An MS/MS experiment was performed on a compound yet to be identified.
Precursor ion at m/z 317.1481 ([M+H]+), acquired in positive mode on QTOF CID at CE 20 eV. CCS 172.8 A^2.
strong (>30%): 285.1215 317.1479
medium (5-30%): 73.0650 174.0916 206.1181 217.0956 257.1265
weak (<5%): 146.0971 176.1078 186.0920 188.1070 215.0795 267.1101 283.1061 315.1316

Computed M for [M+H]+: 317.1481 - 1.0073 = 316.1408
Searched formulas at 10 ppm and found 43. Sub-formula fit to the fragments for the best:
C10H25N2O7P +2.8 ppm, 85%
C15H19F3N2O2 +3.0 ppm, 96%
C13H16N8O2 +3.8 ppm, 93%
No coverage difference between C15H19F3N2O2 and C13H16N8O2 was observed; formula = C15H19F3N2O2 (+3.0 ppm, RDBE 6).
Fragment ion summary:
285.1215 C14H16F3N2O+, loss of methanol (CH4O)
283.1061 C14H14F3N2O+, loss of CH6O
257.1265 C13H16F3N2+, loss of C2H4O2
217.0956 C10H12F3N2+, loss of C5H8O2
215.0795 C10H10F3N2+, loss of C5H10O2
206.1181 C12H16NO2+, loss of C3H4F3N
174.0916 C11H12NO+, loss of C4H8F3NO
73.0650 C4H9O+, loss of C11H11F3N2O
Assign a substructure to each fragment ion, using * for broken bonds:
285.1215 *C(C)(C)C(=O)Nc1cccc2c1CN(CC(F)(F)F)C2
283.1061 *C(C)(C)C(=O)Nc1cccc2c1CN(CC(F)(F)F)C2
217.0956 *Nc1cccc2c1CN(CC(F)(F)F)C2
215.0795 *Nc1cccc2c1CN(CC(F)(F)F)C2
All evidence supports C15H19F3N2O2 with the connectivity COC(C)(C)C(=O)Nc1cccc2c1CN(CC(F)(F)F)C2.
